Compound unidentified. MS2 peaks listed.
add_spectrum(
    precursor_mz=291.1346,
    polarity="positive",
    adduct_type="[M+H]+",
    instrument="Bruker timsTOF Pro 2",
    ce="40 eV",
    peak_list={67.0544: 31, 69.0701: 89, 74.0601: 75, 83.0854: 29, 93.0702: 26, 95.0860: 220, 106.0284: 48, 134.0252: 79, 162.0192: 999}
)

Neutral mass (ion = [M+H]+): 291.1346 - 1.0073 = 290.1273 Da.
Tolerance 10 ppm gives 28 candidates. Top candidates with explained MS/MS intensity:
C8H18N8O2S -0.1 ppm, 100%
C12H19FN2O5 -1.6 ppm, 97%
C15H18N2O4 +2.3 ppm, 100%
C13H15FN6O -6.3 ppm, 95%
Tied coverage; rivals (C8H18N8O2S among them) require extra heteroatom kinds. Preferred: C15H18N2O4, +2.3 ppm, RDBE 8.
Interpretation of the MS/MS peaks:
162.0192 C8H4NO3+, loss of C7H15NO
134.0252 C7H4NO2+, loss of C8H15NO2
95.0860 C7H11+, loss of C8H8N2O4
74.0601 C3H8NO+, loss of C12H11NO3
69.0701 C5H9+, loss of C10H10N2O4
Final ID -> CC1(C)CC(NC(=O)c2cccc3oc(=O)[nH]c23)CCO1 | C15H18N2O4
